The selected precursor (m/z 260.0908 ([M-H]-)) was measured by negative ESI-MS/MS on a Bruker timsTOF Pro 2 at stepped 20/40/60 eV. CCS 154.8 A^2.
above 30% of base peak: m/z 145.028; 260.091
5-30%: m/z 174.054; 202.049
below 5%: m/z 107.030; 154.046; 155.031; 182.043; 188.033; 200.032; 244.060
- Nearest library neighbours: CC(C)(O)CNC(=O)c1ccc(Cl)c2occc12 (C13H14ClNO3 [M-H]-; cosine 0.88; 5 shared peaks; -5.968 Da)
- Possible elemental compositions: C12H14F3NO2 (+1.6 ppm), C9H15N3O6 (+7.6 ppm), C6H17ClFN5O3 (-8.9 ppm); 17 CHNOPSFCl formulas within 10 ppm
- Chemical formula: C12H14F3NO2
- Translate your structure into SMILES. CC(C)(O)CNC(=O)c1ccc(C(F)(F)F)cc1
